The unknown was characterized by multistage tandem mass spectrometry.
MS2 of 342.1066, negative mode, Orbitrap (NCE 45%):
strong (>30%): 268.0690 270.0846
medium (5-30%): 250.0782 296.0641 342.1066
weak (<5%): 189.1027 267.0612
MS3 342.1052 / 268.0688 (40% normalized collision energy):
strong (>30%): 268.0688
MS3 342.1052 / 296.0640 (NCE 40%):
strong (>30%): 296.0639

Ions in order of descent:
C18H14F2N3O2-, minus C3H6O2 gives C15H8F2N3-
C18H14F2N3O2-, minus C2H6O gives C16H8F2N3O-
- Precursor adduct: [M-H]-
- Formula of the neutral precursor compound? C18H15F2N3O2
- Molecular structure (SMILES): CCOC(=O)c1cnc2nc(C)ccc2c1Nc1ccc(F)c(F)c1
